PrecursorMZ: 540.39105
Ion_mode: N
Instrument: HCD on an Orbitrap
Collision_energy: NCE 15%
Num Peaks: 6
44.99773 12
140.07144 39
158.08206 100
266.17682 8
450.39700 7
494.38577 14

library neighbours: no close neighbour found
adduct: [M+HCOO]-
candidate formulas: C29H53NO5 (+1.0 ppm), C26H54FNO6 (-1.4 ppm), C30H49N5O (-1.7 ppm), C23H54N5O4P (+3.0 ppm), C27H50FN5O2 (-4.1 ppm); 13 CHNOPSFCl formulas within 5 ppm
formula: C29H53NO5
fragments: 494.38577 C29H52NO5-; 266.17682 C15H24NO3-; 158.08206 C7H12NO3-; 140.07144 C7H10NO2-; 44.99773 CHO2-
neutral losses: CH2O2 (formic acid from the adduct) to 494.38577
groups: ester; lactone; long alkyl chain
smiles: CCCCCCCCCCCC(CC1OC(=O)C1CCCCCC)OC(=O)C(CC(C)C)NC=O
name: orlistat
